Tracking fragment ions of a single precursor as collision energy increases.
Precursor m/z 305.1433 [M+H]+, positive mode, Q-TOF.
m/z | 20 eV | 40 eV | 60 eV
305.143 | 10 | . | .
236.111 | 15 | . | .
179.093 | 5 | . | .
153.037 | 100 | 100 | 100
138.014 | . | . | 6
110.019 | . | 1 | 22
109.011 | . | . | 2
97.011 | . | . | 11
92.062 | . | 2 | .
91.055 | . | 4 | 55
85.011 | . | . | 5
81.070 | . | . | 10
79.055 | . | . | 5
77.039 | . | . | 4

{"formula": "C15H20N4OS", "smiles": "CCc1cc(C(=O)N2CCCC(n3cncn3)C2)sc1C"}
